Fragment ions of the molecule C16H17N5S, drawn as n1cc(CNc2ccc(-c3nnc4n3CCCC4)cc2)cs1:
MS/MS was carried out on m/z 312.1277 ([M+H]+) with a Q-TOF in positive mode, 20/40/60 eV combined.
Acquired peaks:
strong (above 30% of base peak): 214.122 [C12H14N4+],312.128 [C16H18N5S+] | medium (5-30%): 118.053,172.078,186.102 [C11H12N3+],187.110 [C11H13N3+] | weak (below 5%): 146.072,173.082 [C9H9N4+]
Ion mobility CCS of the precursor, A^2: 181.2
